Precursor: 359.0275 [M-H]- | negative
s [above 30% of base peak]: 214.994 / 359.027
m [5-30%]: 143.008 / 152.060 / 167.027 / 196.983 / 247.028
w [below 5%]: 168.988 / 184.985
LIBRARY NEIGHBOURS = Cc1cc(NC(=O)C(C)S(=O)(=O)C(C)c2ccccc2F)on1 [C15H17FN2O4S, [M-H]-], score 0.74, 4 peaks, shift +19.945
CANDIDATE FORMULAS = C14H14ClFN2O4S (+0.3 ppm), C11H9FN4O9 (-1.6 ppm), C17H10ClF5O (+2.1 ppm); 164 CHNOPSFCl formulas within 10 ppm
FORMULA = C14H14ClFN2O4S
PRECURSOR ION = C14H13ClFN2O4S-
GROUPS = amide; sulfone; benzene ring; aryl fluoride; aryl chloride
SMILES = Cc1cc(NC(=O)C(C)S(=O)(=O)Cc2c(F)cccc2Cl)on1
INSTRUMENT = Bruker timsTOF Pro 2
COLLISION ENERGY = 20 eV
CCS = 179.0
